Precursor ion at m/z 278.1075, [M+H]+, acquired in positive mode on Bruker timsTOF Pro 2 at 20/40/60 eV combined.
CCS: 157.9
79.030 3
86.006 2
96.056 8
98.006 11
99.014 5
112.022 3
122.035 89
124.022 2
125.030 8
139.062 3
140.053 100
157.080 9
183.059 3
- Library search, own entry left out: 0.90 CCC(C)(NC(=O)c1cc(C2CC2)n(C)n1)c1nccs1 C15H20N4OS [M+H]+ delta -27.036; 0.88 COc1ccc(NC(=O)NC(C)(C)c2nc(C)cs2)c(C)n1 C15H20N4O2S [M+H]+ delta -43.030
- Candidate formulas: C12H15N5OS (+1.8 ppm), C11H17ClFN3O2 (+3.2 ppm), C6H18Cl2FN7 (+6.3 ppm), C8H15N5O6 (-7.3 ppm), C14H16ClN3O (+7.3 ppm); 25 CHNOPSFCl formulas within 10 ppm
- Determine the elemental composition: C12H15N5OS
- Identify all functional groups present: urea, thiazole
- Output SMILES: n1cccc(NC(=O)NC(C)(CC)c2nccs2)n1
- Substance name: 1-(pyridazin-3-yl)-3-[2-(1,3-thiazol-2-yl)butan-2-yl]urea
